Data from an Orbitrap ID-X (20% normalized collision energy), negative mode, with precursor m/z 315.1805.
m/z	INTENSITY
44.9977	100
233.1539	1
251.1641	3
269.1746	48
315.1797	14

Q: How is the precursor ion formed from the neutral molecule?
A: [M+HCOO]-
Q: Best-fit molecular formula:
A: C15H26O4
Q: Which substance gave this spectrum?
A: 12-Hydroxy-6-epi-albrassitriol
Q: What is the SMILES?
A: C12C(O)C=C(CO)C(O)(CO)C1(C)CCCC2(C)C
Q: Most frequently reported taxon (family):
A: Trichocomaceae
